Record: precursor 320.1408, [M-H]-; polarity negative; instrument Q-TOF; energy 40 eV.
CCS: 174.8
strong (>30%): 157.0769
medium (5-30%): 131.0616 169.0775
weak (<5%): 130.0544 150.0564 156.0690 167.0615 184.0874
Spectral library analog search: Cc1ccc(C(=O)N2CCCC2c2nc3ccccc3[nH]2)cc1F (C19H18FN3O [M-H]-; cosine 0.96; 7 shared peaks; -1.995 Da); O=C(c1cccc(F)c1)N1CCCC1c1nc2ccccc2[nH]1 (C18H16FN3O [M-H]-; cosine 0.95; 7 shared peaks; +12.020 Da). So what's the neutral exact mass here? 321.1477. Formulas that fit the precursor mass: C12H19N9S (-1.0 ppm), C19H19N3O2 (+1.1 ppm), C18H24ClNO2 (-4.6 ppm); 34 CHNOPSFCl formulas within 10 ppm. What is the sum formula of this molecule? C19H19N3O2. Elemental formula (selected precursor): C19H18N3O2-. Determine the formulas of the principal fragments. 169.0775 C11H9N2-; 157.0769 C10H9N2-; 131.0616 C8H7N2-. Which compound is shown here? 2-[1-(3-methoxybenzoyl)pyrrolidin-2-yl]-1H-1,3-benzodiazole. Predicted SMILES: COc1cccc(C(=O)N2CCCC2c2nc3ccccc3[nH]2)c1.
